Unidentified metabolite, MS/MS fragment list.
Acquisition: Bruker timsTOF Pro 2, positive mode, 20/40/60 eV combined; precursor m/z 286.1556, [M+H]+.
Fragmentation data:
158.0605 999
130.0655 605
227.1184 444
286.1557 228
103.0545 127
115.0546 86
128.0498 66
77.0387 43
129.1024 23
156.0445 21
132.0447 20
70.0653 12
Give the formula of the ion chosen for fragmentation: C16H20N3O2+. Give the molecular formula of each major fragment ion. 227.1184 C14H15N2O+, 158.0605 C10H8NO+, 130.0655 C9H8N+, 128.0498 C9H6N+, 77.0387 C6H5+. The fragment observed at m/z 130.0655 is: C9H8N+. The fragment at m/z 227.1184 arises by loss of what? C2H5NO. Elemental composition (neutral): C16H19N3O2. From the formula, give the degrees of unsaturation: 9. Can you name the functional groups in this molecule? amide; tertiary amine; benzene ring; pyridine; pyrrolidine. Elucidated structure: CNC(=O)C1CCCN1Cc1cc2ccccc2[nH]c1=O. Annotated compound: N-methyl-1-[(2-oxo-1,2-dihydroquinolin-3-yl)methyl]pyrrolidine-2-carboxamide.
